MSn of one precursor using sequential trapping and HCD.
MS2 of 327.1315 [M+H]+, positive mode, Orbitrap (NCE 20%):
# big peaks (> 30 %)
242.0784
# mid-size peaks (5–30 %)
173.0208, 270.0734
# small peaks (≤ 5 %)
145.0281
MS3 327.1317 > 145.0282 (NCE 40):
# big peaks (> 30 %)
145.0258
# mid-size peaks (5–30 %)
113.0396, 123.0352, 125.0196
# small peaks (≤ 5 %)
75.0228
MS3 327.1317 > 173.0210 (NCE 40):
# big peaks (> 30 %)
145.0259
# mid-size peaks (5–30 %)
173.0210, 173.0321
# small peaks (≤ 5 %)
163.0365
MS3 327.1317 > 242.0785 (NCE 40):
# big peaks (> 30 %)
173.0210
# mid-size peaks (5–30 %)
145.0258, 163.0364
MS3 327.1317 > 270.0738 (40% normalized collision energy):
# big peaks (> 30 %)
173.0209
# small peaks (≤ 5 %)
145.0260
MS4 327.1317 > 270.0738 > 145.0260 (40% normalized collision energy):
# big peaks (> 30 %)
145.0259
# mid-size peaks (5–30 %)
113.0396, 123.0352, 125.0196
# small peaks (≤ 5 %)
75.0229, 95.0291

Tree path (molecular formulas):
C16H18F3N2O2+ -(C8H14N2O)-> C8H4F3O+
C16H18F3N2O2+ -(C4H7NO)-> C12H11F3NO+
C16H18F3N2O2+ -(C3H7N)-> C13H11F3NO2+ -(C6H7NO2)-> C7H4F3+
FORMULA	C16H17F3N2O2
SMILES	O=C(NC1CC1)C1CCCN1C(=O)c1cccc(C(F)(F)F)c1
